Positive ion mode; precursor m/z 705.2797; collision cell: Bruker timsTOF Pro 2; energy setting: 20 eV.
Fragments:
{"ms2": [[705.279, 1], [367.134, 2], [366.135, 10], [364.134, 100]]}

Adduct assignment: [2M+Na]+
Suggest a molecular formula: C20H23NO2S
